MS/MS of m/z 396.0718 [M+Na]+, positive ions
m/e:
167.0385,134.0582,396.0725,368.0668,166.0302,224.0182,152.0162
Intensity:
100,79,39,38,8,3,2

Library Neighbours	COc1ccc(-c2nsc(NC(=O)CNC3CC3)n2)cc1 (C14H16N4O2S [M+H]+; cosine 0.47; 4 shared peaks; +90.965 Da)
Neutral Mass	373.0820
Candidate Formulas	C14H14F3N5O2S (+1.5 ppm), C8H16F5N5O4S (-4.7 ppm), C11H15N7O6S (+5.7 ppm), C9H12ClF4N9O (+9.7 ppm); 137 CHNOPSFCl formulas within 10 ppm
Formula	C14H14F3N5O2S
Groups	lactam; thioether; benzene ring; trifluoromethyl
Smiles	O=C1NCCCCC1Sc1nnnn1-c1ccc(OC(F)(F)F)cc1
Instrument	Bruker timsTOF Pro 2
Collision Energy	20 eV
Ccs	192.8
